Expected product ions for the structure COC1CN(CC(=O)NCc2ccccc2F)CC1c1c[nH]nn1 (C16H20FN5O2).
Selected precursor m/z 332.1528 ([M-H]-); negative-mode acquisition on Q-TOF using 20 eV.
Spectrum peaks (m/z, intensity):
moz = [133.052, 134.059, 241.111, 242.114, 285.134, 286.138, 300.127, 332.153]
abundance = [3, 5, 5, 7, 22, 76, 100, 97]
Ion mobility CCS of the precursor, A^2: 186.2
